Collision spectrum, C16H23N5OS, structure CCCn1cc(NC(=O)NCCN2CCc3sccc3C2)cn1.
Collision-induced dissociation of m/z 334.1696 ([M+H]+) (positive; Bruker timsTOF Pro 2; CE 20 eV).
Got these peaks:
> 30 % at m/z 183.096 195.125 334.170.
5–30 % at m/z 166.069 209.075 224.151.
CCS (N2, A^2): 187.9
